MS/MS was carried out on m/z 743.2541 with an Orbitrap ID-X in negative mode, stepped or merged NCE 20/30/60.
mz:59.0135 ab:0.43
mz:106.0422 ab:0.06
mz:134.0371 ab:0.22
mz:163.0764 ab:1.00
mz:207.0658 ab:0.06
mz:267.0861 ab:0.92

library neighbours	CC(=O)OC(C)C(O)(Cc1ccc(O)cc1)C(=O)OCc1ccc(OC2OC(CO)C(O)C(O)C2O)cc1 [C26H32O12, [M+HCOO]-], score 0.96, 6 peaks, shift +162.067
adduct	[M-H]-
formula	C37H44O16
fragments	267.0861 C13H15O6-; 163.0764 C10H11O2-; 59.0135 C2H3O2-
diagnostic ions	59.0135 = acetate or sugar cross-ring ion
class	Carbohydrates and carbohydrate conjugates
smiles	CC(=O)OC(C)C(O)(Cc1ccc(O)cc1)C(=O)OC(C)C(O)(Cc1ccc(O)cc1)C(=O)OCc1ccc(OC2OC(CO)C(O)C(O)C2O)cc1
